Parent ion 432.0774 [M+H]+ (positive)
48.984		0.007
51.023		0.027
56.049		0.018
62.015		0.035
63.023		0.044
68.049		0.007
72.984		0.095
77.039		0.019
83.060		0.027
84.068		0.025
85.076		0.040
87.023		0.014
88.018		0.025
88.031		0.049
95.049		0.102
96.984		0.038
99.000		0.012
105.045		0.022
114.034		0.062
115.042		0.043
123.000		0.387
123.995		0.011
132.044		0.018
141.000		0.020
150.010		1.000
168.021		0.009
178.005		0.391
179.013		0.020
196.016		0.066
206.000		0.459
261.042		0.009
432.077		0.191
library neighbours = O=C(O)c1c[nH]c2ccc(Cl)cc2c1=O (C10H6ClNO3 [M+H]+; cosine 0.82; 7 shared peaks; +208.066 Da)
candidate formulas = C17H22Cl2F3NO2S (+0.2 ppm), C10H22Cl2F2N5O5P (-0.6 ppm), C20H18ClN3O4S (-1.2 ppm), C9H19ClF4N7O2PS (+4.2 ppm); 144 CHNOPSFCl formulas within 5 ppm
formula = C20H18ClN3O4S
fragments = 206.000 C10H5ClNO2+; 178.005 C9H5ClNO+; 150.010 C8H5ClN+; 115.042 C8H5N+; 114.034 C8H4N+; 85.076 C4H9N2+
smiles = O=C(c1cc(=O)[nH]c2ccc(Cl)cc12)N1CCN(S(=O)(=O)c2ccccc2)CC1
instrument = Orbitrap ID-X, MSn scans merged into one pseudo-MS2
collision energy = merged NCE 20/40/45/60
